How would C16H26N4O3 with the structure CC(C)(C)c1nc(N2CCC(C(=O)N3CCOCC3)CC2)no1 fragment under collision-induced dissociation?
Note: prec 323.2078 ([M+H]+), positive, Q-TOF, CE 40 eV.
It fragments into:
208.1451 ... 100.0% = C11H18N3O+, 236.1405 ... 16.0% = C12H18N3O2+, 154.0984 ... 9.1% = C7H12N3O+, 82.0663 ... 5.5% = C5H8N+, 180.1142 ... 5.3% = C9H14N3O+, 88.0766 ... 4.6% = C4H10NO+, 124.0878 ... 3.5% = C6H10N3+
Ion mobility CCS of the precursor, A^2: 182.8
